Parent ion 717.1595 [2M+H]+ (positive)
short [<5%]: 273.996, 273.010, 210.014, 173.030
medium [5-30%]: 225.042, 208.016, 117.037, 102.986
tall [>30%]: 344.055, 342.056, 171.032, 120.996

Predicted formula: C15H19ClN2O4S. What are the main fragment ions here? 342.056 C15H17ClNO4S+, 208.016 C10H7ClNO2+, 171.032 C7H8ClN2O+, 120.996 C3H5O3S+, 102.986 C3H3O2S+. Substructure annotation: amide, sulfone, benzene ring, aryl chloride. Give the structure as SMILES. NC(=O)c1cc(NC(=O)CCS(=O)(=O)C2CCCC2)ccc1Cl. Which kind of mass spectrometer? Bruker timsTOF Pro 2. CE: 60 eV. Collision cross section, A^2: 246.0.
